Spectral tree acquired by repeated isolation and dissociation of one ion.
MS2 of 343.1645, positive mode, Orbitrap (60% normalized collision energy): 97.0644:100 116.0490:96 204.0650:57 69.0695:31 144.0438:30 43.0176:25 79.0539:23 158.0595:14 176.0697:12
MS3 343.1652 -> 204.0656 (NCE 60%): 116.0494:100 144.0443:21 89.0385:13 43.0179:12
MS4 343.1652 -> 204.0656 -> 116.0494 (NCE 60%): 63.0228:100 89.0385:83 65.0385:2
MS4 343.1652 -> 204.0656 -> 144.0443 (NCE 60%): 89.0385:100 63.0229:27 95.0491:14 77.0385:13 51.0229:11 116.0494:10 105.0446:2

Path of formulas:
C19H23N2O4+ -(C8H13NO)-> C11H10NO3+ -(C3H4O3)-> C8H6N+
C19H23N2O4+ -(C8H13NO)-> C11H10NO3+ -(C2H4O2)-> C9H6NO+
Selected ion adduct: [M+H]+
Formula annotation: C19H22N2O4
Which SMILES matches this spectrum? c1ccc(-c2nc(C(=O)N3CCOC4(CCCOC4)C3)c(C)o2)cc1
